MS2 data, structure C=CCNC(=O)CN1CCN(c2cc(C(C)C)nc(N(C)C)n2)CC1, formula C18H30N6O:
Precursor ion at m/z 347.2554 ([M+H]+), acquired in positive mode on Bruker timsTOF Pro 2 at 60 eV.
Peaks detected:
# High [over 30%]
233.1759 [C13H21N4+] 207.1610 [C11H19N4+] 193.1450 [C10H17N4+] 192.1372 191.1299 [C10H15N4+] 164.1162 150.1019 [C8H12N3+] 95.0605 [C5H7N2+]
Ion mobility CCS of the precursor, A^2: 196.4
